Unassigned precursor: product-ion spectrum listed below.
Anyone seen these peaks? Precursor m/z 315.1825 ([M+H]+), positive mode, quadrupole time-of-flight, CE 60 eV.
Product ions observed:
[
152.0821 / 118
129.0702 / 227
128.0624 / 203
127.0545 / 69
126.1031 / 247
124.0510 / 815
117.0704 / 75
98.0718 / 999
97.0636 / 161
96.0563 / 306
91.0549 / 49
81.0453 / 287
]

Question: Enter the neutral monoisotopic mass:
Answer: 314.1743
Question: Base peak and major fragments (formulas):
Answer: 126.1031 C6H12N3+; 124.0510 C5H6N3O+; 98.0718 C4H8N3+; 96.0563 C4H6N3+; 81.0453 C4H5N2+
Question: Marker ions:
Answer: 91.0549 = benzyl/tropylium
Question: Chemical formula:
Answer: C17H22N4O2
Question: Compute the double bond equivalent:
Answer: 9
Question: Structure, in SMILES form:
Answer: CCn1ncc(C)c1NC(=O)NC1c2ccccc2CCC1O
